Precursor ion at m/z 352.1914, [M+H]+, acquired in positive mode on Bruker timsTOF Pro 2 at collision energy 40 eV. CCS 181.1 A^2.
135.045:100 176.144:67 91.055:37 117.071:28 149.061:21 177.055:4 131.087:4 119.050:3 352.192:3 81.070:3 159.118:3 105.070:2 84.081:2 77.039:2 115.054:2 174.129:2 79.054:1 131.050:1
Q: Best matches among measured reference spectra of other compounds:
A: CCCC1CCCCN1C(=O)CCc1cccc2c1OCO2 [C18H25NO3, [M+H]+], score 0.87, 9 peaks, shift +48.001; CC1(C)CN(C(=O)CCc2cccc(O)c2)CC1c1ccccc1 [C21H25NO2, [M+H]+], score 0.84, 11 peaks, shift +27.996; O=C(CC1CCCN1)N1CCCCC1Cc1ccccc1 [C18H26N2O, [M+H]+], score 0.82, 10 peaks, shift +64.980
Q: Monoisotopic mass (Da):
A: 351.1834
Q: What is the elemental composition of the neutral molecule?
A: C22H25NO3
Q: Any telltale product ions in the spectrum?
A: 91.055 = benzyl/tropylium
Q: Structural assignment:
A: O=C(CCc1cccc2c1OCO2)N1CCCC1CCc1ccccc1
